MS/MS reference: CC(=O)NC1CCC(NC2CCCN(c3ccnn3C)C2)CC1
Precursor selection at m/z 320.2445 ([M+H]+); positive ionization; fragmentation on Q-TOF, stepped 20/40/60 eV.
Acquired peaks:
msms = [
    (96.0566,7),
    (108.0564,8),
    (110.0722,5),
    (140.1077,12),
    (164.1187,100),
    (320.2450,31)
]
Collision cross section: 186.3
